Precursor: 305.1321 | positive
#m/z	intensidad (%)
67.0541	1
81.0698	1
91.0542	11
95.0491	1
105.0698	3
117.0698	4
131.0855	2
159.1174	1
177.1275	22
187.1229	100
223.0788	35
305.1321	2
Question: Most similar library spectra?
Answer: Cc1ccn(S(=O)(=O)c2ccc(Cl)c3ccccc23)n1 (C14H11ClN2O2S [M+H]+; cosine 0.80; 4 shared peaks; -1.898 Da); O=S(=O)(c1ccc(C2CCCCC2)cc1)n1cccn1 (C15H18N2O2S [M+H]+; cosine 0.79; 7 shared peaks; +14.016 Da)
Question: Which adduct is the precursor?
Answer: [M+H]+
Question: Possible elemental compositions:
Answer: C7H22FN6O2PS (+0.5 ppm), C16H20N2O2S (+0.9 ppm), C9H20N8S2 (-1.4 ppm), C13H21FN2O3S (-2.9 ppm); 21 CHNOPSFCl formulas within 5 ppm
Question: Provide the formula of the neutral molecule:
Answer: C16H20N2O2S
Question: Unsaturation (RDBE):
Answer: 8
Question: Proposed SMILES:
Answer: Cc1ccn(S(=O)(=O)c2ccc(C3CCCCC3)cc2)n1
Question: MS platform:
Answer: Orbitrap ID-X
Question: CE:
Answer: NCE 30%
